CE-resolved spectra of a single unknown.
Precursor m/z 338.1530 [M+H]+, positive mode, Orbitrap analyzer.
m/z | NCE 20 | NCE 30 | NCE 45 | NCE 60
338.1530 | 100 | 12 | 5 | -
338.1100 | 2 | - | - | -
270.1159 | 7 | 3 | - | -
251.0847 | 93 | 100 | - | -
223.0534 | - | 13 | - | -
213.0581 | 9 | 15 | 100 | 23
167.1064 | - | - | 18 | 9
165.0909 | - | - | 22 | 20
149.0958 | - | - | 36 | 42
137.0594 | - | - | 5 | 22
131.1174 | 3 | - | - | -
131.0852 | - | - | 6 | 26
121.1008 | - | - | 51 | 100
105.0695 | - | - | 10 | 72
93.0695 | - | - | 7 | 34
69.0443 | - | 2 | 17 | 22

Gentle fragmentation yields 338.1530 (C16H24N3O3S+) as the main ion, while stronger fragmentation makes 121.1008 (C9H13+) the main ion.
Fragments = 213.0581 C10H13O3S+, 149.0958 C10H13O+, 131.0852 C10H11+, 121.1008 C9H13+, 105.0695 C8H9+, 93.0695 C7H9+, 69.0443 C3H5N2+
Formula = C16H23N3O3S
Smiles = CCOc1ccc(S(=O)(=O)NCCCn2ccnc2)c(C)c1C
Name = 4-ethoxy-N-[3-(1H-imidazol-1-yl)propyl]-2,3-dimethylbenzene-1-sulfonamide
